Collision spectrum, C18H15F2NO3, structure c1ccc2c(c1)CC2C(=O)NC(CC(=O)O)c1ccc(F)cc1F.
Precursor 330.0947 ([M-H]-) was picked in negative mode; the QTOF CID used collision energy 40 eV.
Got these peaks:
>30% | 137.0412
5-30% | 138.0358, 144.0454, 146.0617
<5% | 103.0555, 116.0506, 135.0251
CCS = 177.9
